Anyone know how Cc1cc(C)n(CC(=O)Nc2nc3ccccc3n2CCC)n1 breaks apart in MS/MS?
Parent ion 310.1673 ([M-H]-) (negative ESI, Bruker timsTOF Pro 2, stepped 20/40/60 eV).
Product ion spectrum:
idx	Mass	norm. int.	label
1	95.0606	72	C5H7N2-
2	131.0493	158
3	132.0562	868	C7H6N3-
4	174.1029	588	C10H12N3-
5	268.1184	84	C14H14N5O-
6	310.1695	1000	C17H20N5O-
Collision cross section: 180.2
